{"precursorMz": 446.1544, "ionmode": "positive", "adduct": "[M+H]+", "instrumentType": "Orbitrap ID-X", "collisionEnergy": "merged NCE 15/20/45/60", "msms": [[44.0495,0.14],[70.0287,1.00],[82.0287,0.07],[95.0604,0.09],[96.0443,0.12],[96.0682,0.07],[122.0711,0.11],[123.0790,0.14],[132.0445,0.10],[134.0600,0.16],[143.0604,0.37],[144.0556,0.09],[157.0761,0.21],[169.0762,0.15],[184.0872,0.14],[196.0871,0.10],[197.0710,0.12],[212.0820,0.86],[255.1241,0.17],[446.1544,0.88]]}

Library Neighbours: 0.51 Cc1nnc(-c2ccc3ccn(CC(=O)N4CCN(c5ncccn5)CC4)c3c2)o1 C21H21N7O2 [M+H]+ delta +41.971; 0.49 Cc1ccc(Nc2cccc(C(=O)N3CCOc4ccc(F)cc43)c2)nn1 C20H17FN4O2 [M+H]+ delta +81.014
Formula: C20H18F3N7O2
Precursor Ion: C20H19F3N7O2+
Fragments: 255.1241 C14H15N4O+; 212.0820 C12H10N3O+; 196.0871 C12H10N3+; 184.0872 C11H10N3+; 143.0604 C9H7N2+; 134.0600 C8H8NO+; 122.0711 C6H8N3+; 44.0495 C2H6N+
Name: Acrizanib
Smiles: CNCc1cc(Oc2ccc3c(ccn3C(=O)Nc3cc(C(F)(F)F)n(C)n3)c2)ncn1
